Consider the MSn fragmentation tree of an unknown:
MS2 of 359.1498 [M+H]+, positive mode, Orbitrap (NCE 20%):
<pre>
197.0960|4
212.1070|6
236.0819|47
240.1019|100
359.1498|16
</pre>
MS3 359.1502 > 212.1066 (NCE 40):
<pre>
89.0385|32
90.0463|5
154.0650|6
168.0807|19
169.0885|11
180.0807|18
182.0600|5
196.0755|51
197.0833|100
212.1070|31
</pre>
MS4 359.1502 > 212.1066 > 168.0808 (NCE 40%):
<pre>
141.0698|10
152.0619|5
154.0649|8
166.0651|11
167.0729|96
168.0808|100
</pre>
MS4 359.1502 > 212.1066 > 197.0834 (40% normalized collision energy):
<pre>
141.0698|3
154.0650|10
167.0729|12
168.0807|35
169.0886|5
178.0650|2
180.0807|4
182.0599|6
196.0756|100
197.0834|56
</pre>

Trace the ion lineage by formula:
C21H19N4O2+ -(C7H5N3O)-> C14H14NO+ -(C2H4O)-> C12H10N+
C21H19N4O2+ -(C7H5N3O)-> C14H14NO+ -(CH3)-> C13H11NO+
Question: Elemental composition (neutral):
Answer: C21H18N4O2
Question: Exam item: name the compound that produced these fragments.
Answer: 4-(1H-1,2,3-benzotriazol-1-ylmethyl)-N-(2-methoxyphenyl)benzamide
Question: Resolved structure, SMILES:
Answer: c1(Cn2nnc3ccccc32)ccc(C(=O)Nc2ccccc2OC)cc1
